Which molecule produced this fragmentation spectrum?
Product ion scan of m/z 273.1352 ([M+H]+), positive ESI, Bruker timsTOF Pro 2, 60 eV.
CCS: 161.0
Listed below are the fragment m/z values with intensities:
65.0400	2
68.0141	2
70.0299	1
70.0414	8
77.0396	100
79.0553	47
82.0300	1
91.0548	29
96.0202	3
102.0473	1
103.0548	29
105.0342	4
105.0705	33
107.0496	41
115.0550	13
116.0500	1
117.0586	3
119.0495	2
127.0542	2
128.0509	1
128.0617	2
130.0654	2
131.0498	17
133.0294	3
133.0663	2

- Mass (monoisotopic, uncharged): 272.1273
- Calculated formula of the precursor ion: C14H17N4O2+
- List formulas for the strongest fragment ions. 107.0496 C7H7O+, 79.0553 C6H7+, 77.0396 C6H5+
- Formula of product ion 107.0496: C7H7O+
- The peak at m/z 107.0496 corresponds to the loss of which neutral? C7H10N4O
- Substructure-indicative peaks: 91.0548 = benzyl/tropylium; 77.0396 = phenyl
- Elemental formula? C14H16N4O2
- How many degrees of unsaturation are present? 9
- Substructures: amide; benzene ring
- Assigned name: N-[(2,3-dihydro-1-benzofuran-2-yl)methyl]-1-ethyl-1H-1,2,3-triazole-5-carboxamide
- Identify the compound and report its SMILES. CCn1nncc1C(=O)NCC1Cc2ccccc2O1
